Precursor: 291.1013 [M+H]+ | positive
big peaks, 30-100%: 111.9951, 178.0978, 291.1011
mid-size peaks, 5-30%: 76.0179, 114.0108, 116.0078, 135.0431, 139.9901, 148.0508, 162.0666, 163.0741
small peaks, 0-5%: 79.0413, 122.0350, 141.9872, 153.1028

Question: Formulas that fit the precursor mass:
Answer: C14H15ClN4O (+2.0 ppm), C14H23ClS2 (+3.6 ppm), C7H9F3N10 (-8.1 ppm), C11H19ClN4OS (-9.6 ppm); 50 CHNOPSFCl formulas within 10 ppm
Question: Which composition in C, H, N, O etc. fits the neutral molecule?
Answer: C14H15ClN4O
Question: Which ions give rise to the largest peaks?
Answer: 178.0978 C9H12N3O+; 139.9901 C6H3ClNO+; 114.0108 C5H5ClN+; 111.9951 C5H3ClN+; 76.0179 C5H2N+
Question: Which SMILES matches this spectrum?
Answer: CC(C)(C)c1ccc(NC(=O)c2cc(Cl)ccn2)nn1
Question: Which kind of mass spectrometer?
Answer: Bruker timsTOF Pro 2
Question: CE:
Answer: stepped 20/40/60 eV
Question: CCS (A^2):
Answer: 170.4
